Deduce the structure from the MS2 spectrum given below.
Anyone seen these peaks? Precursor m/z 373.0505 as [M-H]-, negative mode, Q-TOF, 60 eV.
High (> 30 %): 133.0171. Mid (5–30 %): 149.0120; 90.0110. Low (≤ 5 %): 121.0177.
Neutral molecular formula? C17H14N2O6S. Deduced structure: COC(=O)c1ccc2c(c1)CCN2S(=O)(=O)c1ccc2[nH]c(=O)oc2c1.
